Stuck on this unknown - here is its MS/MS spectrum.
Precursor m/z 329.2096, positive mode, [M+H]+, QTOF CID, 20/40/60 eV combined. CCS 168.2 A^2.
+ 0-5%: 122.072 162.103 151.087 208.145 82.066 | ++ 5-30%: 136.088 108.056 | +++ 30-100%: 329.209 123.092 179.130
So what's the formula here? C17H24N6O. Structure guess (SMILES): Cc1nn(C)c(C)c1CC(=O)N1CCCN(c2cccnn2)CC1.
